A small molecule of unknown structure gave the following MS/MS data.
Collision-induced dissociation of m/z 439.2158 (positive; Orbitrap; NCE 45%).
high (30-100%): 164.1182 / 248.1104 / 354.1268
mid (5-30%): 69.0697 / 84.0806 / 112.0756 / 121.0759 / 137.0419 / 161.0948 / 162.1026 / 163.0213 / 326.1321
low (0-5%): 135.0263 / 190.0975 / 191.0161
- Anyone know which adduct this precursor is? [M+H]+
- Formula: C24H30N4O2S
- Best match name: 1-[2-(PIPERIDINE-1-CARBONYL)-4,5,6,7-TETRAHYDRO-1-BENZOTHIOPHENE-5-CARBONYL]-4-(PYRIDIN-2-YL)PIPERAZINE
- Structure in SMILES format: O=C(c1cc2c(s1)CCC(C(=O)N1CCN(c3ccccn3)CC1)C2)N1CCCCC1
